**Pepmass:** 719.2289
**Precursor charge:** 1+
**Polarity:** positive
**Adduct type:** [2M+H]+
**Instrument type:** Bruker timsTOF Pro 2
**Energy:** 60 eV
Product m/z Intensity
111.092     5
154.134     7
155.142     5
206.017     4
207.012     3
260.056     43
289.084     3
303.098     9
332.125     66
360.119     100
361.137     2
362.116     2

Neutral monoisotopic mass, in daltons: 359.1115
Composition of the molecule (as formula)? C15H19F2N3O3S
Chemical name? 1-[1-(2,5-difluorobenzenesulfonyl)piperidin-3-yl]piperazin-2-one
Putative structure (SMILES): c1c(F)ccc(F)c1S(=O)(=O)N1CCCC(N2CCNCC2=O)C1
